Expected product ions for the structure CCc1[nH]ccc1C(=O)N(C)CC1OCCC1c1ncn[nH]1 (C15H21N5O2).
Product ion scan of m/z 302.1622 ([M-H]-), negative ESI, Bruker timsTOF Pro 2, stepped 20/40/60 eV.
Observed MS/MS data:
{"ms2": {"181.110": 100, "108.058": 10, "94.042": 7, "107.050": 3, "163.099": 3, "302.161": 3, "151.098": 3, "120.057": 3}}
